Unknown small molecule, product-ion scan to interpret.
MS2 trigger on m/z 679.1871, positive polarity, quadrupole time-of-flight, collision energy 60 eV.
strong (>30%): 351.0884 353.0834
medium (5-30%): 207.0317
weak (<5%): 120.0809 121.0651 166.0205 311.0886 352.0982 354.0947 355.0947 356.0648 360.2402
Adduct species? [2M+Na]+
Determine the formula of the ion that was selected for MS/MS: C36H34Cl2N4NaO4+
Identify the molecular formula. C18H17ClN2O2
How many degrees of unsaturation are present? 11
Structural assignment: O=C(Cc1c[nH]c2ccc(Cl)cc12)NC(CO)c1ccccc1
